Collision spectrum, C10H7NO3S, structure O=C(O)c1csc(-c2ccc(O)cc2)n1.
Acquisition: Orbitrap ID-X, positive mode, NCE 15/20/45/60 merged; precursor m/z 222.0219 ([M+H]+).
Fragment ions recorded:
peak mz rel_int annotation
1 222.0218 100 C10H8NO3S+
2 132.0443 33
3 176.0166 24 C9H6NOS+
4 56.9791 21
5 119.0364 17
6 144.0443 3
7 149.0055 3
